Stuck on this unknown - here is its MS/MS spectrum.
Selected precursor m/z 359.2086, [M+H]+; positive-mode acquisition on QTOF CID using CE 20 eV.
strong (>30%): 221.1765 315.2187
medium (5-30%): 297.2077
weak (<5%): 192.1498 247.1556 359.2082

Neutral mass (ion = [M+H]+): 359.2086 - 1.0073 = 358.2013 Da.
Accurate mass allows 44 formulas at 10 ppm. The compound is C19H26N4O3 (+2.3 ppm, 9 rings plus double bonds).
Major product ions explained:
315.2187 C18H27N4O+, loss of carbon dioxide (CO2)
297.2077 C18H25N4+, loss of CH2O3
221.1765 C12H21N4+, loss of C7H6O3
Proposed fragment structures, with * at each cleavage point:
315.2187 *C1(C(=O)N2CC(c3nc(C(C)C)n[nH]3)C(C3CC3)C2)CC=CC1
221.1765 *N1CC(c2nc(C(C)C)n[nH]2)C(C2CC2)C1
Conclusion: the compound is CC(C)c1n[nH]c(C2CN(C(=O)C3(C(=O)O)CC=CC3)CC2C2CC2)n1, formula C19H26N4O3.
